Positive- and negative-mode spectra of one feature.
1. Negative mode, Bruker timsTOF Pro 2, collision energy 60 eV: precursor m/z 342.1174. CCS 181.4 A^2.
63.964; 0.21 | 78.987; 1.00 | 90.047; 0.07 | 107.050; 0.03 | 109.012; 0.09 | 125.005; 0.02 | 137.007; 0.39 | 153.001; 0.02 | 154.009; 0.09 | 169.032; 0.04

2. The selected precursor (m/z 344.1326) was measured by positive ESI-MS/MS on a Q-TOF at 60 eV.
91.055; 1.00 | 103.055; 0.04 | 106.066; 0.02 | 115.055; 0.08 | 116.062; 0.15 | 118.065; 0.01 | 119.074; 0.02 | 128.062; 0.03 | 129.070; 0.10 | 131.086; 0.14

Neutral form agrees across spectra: 343.1247 from 342.1174 as [M-H]-; 343.1253 from 344.1326 as [M+H]+.
Formula: C19H21NO3S
Fragments: from the [M+H]+ precursor, 131.086 C10H11+; 129.070 C10H9+; 116.062 C9H8+; 115.055 C9H7+; 91.055 C7H7+
Smiles: Cc1ccccc1S(=O)(=O)CC(=O)NC(c1ccccc1)C1CC1
